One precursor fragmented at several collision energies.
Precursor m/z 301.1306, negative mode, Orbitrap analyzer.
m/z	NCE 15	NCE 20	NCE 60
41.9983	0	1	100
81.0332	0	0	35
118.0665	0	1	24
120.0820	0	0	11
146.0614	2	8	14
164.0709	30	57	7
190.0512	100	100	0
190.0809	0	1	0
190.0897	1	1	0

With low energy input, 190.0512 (C10H8NO3-) is the prominent product ion; with high energy input, 41.9983 (CNO-) is.
Q: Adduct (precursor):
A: [M-H]-
Q: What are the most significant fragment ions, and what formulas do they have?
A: 190.0512 C10H8NO3-; 164.0709 C9H10NO2-; 146.0614 C9H8NO-; 120.0820 C8H10N-; 118.0665 C8H8N-; 81.0332 C3H3N3-; 41.9983 CNO-
Q: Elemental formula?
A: C15H18N4O3
Q: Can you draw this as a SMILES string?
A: CCn1ccc(NC(=O)Nc2cccc(CCC(=O)O)c2)n1
